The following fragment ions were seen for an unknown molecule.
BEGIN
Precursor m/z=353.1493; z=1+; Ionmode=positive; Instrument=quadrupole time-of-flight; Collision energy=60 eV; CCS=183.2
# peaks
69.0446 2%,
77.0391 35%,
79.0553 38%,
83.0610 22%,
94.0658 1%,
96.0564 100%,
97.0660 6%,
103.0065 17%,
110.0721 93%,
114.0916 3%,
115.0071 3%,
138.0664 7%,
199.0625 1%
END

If [M+H]+ is correct, the neutral compound is 353.1493 - 1.0073 = 352.1420 Da.
formula_candidates=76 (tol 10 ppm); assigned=C15H21ClN6O2; error=+1.6 ppm; rdbe=8
Main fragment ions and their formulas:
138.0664 C6H8N3O+, loss of C9H14ClN3O
115.0071 C4H4ClN2+, loss of C11H18N4O2
110.0721 C5H8N3+, loss of C10H14ClN3O2
103.0065 C3H4ClN2+, loss of C12H18N4O2
97.0660 C6H9O+, loss of C9H13ClN6O
96.0564 C4H6N3+, loss of C11H16ClN3O2
83.0610 C4H7N2+, loss of C11H15ClN4O2
79.0553 C6H7+, loss of C9H15ClN6O2
77.0391 C6H5+, loss of C9H17ClN6O2
Structure: Cn1ncc(CCC(=O)NC2CC(Cn3cc(Cl)cn3)CC2O)n1 (C15H21ClN6O2).
